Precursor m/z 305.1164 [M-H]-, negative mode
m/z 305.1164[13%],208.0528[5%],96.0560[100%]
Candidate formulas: C10H19ClF4N4 (+0.8 ppm), C14H23ClO5 (+0.9 ppm), C8H15F5N6O (+3.0 ppm), C15H19ClN4O (-3.5 ppm); 21 CHNOPSFCl formulas within 5 ppm. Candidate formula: C15H19ClN4O. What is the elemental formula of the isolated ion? C15H18ClN4O-. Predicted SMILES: Cc1nc(C)n(C(C)CC(=O)Nc2cc(Cl)ccc2C)n1. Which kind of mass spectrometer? Orbitrap ID-X. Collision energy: NCE 30%.
